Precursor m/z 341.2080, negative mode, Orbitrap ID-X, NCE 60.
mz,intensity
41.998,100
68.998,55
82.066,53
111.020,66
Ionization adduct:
[M-H]-
So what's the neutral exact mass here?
342.2155
Which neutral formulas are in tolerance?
C17H30N2O5 (-0.6 ppm), C23H28F2 (-1.8 ppm), C10H27FN8O4 (+3.9 ppm), C18H26N6O (-4.5 ppm), C17H33ClF2O2 (+4.6 ppm); 14 CHNOPSFCl formulas within 5 ppm
Which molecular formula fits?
C17H30N2O5
Assign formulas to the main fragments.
82.066 C5H8N-; 68.998 C3HO2-; 41.998 CNO-
Are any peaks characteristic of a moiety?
41.998 = cyanate
Compound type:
Organoheterocyclic compounds > Epoxides > Oxirane carboxylic acids and derivatives
Name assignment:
Aloxistatin
Structure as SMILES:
CCOC(=O)C1OC1C(=O)NC(CC(C)C)C(=O)NCCC(C)C
